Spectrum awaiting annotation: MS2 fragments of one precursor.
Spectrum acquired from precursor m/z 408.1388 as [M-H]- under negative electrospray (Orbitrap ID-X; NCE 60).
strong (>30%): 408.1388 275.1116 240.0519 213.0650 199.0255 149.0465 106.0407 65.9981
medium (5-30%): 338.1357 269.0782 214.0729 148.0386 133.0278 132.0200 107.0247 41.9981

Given [M-H]-, one obtains M = 408.1388 + 1.0073 = 409.1461 Da.
Mass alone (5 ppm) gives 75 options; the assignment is C17H18F3N7O2, error -3.3 ppm, RDBE 11.
Peak-by-peak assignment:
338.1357 C14H15F3N7-, loss of C3H2O2
240.0519 C11H6N5O2-, loss of C6H11F3N2
214.0729 C10H8N5O-, loss of C7H9F3N2O
132.0200 C6H2N3O-, loss of C11H15F3N4O
107.0247 C5H3N2O-, loss of C12H14F3N5O
106.0407 C5H4N3-, loss of C12H13F3N4O2
41.9981 CNO-, loss of C16H17F3N6O; cyanate
These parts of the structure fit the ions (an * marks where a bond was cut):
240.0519 *C(=O)c1cnn(-c2nn3cccc3c(=O)[nH]2)c1C
214.0729 *c1cnn(-c2nn3cccc3c(=O)[nH]2)c1C
132.0200 *c1nn2cccc2c(=O)[nH]1
107.0247 *C(=O)c1cnn(*)c1C
Candidate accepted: Cc1c(C(=O)N2CCN(CC(F)(F)F)CC2)cnn1-c1nn2cccc2c(=O)[nH]1, C17H18F3N7O2.
